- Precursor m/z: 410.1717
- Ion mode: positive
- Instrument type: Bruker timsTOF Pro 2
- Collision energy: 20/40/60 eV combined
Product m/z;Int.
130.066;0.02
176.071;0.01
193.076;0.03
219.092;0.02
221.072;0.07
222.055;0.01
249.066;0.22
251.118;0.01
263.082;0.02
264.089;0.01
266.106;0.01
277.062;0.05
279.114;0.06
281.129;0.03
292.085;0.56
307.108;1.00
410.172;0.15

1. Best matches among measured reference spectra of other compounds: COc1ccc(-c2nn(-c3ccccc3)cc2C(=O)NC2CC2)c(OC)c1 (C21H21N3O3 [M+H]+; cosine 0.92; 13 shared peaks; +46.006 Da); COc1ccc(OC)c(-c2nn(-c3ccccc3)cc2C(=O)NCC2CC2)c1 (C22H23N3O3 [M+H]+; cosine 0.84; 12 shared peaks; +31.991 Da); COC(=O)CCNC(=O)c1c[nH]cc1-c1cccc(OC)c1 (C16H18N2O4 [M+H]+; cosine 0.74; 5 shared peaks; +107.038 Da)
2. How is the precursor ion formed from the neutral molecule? [M+H]+
3. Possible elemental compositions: C22H23N3O5 (+1.6 ppm), C18H30F2NO3PS (-1.9 ppm), C14H27N5O7S (+3.2 ppm), C12H27N9O3S2 (-8.3 ppm); 133 CHNOPSFCl formulas within 10 ppm
4. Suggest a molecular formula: C22H23N3O5
5. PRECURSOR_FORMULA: C22H24N3O5+
6. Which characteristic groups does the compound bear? carboxylic acid, amide, methoxy, benzene ring, pyrazole
7. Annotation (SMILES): COc1ccc(-c2nn(-c3ccccc3)cc2C(=O)N(C)CCC(=O)O)c(OC)c1
